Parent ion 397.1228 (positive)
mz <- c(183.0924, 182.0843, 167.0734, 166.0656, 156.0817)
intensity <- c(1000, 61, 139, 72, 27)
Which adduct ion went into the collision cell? [M+H]+. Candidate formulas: C21H20N2O4S (+2.9 ppm), C12H24Cl2F2N4O4 (+3.2 ppm), C15H28ClF3O2S2 (-4.1 ppm), C15H21N6O3PS (+5.5 ppm), C13H19F3N6O3S (-9.1 ppm); 181 CHNOPSFCl formulas within 10 ppm. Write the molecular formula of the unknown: C21H20N2O4S. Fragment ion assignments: 183.0924 C12H11N2+, 166.0656 C12H8N+. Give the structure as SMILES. C(NS(=O)(=O)c1ccc2c(c1)OCCCO2)(c1ccccc1)c1ccncc1. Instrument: Bruker timsTOF Pro 2. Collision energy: 40 eV. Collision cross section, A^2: 200.3.
